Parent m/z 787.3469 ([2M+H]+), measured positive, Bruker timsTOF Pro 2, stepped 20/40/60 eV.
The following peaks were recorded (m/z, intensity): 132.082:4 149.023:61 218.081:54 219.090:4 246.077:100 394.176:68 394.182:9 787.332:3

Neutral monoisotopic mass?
393.1689
Based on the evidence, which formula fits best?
C22H23N3O4
Note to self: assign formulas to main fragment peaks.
394.176 C22H24N3O4+, 218.081 C12H12NO3+, 149.023 C8H5O3+
Name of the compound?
1-(1,3-dioxaindane-5-carbonyl)-N-[(2,3-dihydro-1H-isoindol-5-yl)methyl]pyrrolidine-2-carboxamide
Connectivity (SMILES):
O=C(NCc1ccc2c(c1)CNC2)C1CCCN1C(=O)c1ccc2c(c1)OCO2
